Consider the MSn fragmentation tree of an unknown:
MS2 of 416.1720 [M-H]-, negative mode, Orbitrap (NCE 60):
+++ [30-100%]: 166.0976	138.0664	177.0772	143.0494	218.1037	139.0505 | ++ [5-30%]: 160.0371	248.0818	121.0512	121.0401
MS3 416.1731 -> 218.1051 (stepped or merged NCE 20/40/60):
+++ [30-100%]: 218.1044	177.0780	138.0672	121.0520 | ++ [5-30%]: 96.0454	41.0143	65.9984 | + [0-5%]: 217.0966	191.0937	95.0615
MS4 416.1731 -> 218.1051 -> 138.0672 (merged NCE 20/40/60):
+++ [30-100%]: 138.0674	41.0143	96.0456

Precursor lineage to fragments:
C23H22N5O3- -(C13H10O2)-> C10H12N5O-
{"formula": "C23H23N5O3", "smiles": "CCOc1ccc2ccccc2c1C(=O)Nc1cc(C)nn1-c1nc(=O)cc(CC)[nH]1"}
